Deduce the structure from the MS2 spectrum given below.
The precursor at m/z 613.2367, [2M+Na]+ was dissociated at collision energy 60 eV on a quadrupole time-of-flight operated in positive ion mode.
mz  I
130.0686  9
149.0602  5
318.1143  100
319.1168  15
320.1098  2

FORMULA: C15H21NO3S
SMILES: CC1CCN(C(=O)c2cccc(OCC)c2)CCS1=O
